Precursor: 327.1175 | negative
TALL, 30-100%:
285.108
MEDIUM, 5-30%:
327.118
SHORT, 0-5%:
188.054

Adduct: [M-H]-
Formula: C18H20N2O2S
Name: (2S)-1-acetyl-N-[3-(3-methylthiophen-2-yl)phenyl]pyrrolidine-2-carboxamide
Smiles: CC(=O)N1CCCC1C(=O)Nc1cccc(-c2sccc2C)c1
Instrument: Bruker timsTOF Pro 2
Collision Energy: 20 eV
Ccs: 185.3
